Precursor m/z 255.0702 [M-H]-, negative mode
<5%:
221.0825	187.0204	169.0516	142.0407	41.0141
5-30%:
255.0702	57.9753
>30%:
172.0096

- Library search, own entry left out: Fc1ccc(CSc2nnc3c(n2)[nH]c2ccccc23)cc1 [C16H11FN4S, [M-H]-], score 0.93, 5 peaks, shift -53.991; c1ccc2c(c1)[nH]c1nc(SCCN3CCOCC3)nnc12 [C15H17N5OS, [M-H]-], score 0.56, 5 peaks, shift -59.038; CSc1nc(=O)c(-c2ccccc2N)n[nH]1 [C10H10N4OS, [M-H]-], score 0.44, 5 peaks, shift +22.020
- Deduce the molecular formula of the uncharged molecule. C13H12N4S
- Compound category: Indoles and derivatives / Indoles
- SMILES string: C=C(C)CSc1nnc2c(n1)[nH]c1ccccc12
- Library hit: Rbin-1
- Instrument: Orbitrap ID-X
- Which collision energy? NCE 30%
